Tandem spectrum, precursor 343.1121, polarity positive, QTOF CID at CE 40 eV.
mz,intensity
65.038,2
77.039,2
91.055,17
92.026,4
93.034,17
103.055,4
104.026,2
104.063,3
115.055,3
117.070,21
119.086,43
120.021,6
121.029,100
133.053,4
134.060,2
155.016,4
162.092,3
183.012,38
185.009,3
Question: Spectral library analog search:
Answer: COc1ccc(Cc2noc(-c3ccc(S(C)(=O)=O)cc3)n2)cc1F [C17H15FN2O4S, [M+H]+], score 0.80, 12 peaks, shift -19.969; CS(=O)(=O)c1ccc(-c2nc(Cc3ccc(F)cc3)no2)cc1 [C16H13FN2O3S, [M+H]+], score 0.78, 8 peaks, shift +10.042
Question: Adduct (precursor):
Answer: [M+H]+
Question: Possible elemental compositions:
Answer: C14H17F2N4O2P (-2.6 ppm), C18H18N2O3S (+3.0 ppm), C9H23N6O2PS2 (-3.9 ppm), C13H18F4N2O2S (+6.8 ppm), C11H21ClFN4O3P (+7.1 ppm); 90 CHNOPSFCl formulas within 10 ppm
Question: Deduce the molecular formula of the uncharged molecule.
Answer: C18H18N2O3S
Question: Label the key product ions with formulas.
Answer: 119.086 C9H11+, 117.070 C9H9+, 91.055 C7H7+
Question: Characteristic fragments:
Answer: 91.055 = benzyl/tropylium, 77.039 = phenyl
Question: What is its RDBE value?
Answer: 11
Question: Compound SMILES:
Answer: n1oc(-c2ccc(S(C)(=O)=O)cc2)nc1Cc1ccccc1CC
